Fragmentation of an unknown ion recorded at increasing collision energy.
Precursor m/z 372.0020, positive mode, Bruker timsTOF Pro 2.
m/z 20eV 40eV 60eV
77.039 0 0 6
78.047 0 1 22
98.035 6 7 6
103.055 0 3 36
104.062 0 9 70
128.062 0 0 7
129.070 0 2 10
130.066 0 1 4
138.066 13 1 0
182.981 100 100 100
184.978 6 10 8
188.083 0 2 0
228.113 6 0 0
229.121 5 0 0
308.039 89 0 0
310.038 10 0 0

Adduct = [M+H]+
Fragments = 182.981 C8H8Br+; 104.062 C8H8+; 103.055 C8H7+
Formula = C13H14BrN3O3S
Smiles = C=CCn1c(S(=O)(=O)Cc2ccc(Br)cc2C)n[nH]c1=O
Name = 3-[(4-bromo-2-methylphenyl)methanesulfonyl]-4-(prop-2-en-1-yl)-4,5-dihydro-1H-1,2,4-triazol-5-one
